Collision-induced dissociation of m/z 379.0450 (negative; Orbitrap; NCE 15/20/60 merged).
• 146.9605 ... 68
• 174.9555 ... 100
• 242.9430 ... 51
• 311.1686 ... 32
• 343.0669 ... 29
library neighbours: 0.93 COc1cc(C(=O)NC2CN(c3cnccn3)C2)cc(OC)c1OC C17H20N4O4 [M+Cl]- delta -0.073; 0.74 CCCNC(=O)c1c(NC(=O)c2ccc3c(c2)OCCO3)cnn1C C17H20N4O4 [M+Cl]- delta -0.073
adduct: [M+Cl]-
formula: C13H14F2N4O3S
precursor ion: C13H14ClF2N4O3S-
neutral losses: ClH (hydrogen chloride) to 343.0669
smiles: O=S(=O)(NCC1CCC(c2ncn[nH]2)O1)c1ccc(F)cc1F
